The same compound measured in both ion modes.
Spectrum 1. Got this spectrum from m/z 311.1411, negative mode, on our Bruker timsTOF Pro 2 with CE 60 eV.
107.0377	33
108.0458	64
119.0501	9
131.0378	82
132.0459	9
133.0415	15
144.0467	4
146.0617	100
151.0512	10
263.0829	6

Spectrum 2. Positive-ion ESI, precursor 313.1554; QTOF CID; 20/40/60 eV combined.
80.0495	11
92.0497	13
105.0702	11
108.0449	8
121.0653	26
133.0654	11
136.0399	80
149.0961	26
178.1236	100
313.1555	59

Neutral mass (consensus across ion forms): 312.1484 from 311.1411 as [M-H]-; 312.1481 from 313.1554 as [M+H]+
Question: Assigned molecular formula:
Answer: C18H20N2O3
Question: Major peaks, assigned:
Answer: from the [M-H]- precursor, 151.0512 C7H7N2O2-; 146.0617 C9H8NO-; 133.0415 C7H5N2O-; 108.0458 C6H6NO-; 107.0377 C6H5NO-
Question: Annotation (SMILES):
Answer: CCOc1ccc2c(c1)CN(C(=O)c1c[nH]c(C)cc1=O)CC2
